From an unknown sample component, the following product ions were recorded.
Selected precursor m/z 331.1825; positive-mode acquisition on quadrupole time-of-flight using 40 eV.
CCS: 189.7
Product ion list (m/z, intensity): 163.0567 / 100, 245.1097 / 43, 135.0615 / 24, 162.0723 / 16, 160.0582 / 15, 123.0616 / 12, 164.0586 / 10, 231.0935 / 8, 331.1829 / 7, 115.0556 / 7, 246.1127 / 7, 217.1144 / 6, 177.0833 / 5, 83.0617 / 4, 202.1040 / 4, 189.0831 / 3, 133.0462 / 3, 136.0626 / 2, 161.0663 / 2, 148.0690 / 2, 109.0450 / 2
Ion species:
[M+H]+
What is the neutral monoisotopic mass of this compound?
330.1744
State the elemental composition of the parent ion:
C19H24FN2O2+
Peak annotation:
245.1097 C14H14FN2O+; 231.0935 C13H12FN2O+; 217.1144 C13H14FN2+; 189.0831 C11H10FN2+; 177.0833 C10H10FN2+; 135.0615 C9H8F+; 123.0616 C8H8F+; 83.0617 C4H7N2+
Q: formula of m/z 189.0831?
C11H10FN2+
If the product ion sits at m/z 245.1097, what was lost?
C5H10O
Which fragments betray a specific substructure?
109.0450 = fluorobenzyl
So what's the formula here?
C19H23FN2O2
What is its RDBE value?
9
Contained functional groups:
benzene ring; aryl fluoride
Best-matching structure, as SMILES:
n1nc(C=Cc2ccc(F)c(C)c2)oc1C1CCOC1C(C)(C)C
